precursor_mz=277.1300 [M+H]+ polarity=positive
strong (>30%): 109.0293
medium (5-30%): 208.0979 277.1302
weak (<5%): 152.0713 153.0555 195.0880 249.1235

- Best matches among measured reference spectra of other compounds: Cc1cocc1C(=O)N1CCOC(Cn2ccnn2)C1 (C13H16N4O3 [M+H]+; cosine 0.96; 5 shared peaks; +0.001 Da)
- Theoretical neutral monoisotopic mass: 276.1222
- From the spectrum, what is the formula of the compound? C13H16N4O3
- Annotated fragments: 208.0979 C11H14NO3+, 109.0293 C6H5O2+
- Which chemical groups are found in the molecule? amide, morpholine, furan
- Structure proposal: Cc1occc1C(=O)N1CCOC(Cn2ccnn2)C1
- MS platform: Bruker timsTOF Pro 2
- Which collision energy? 20 eV
- Collision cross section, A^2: 158.0
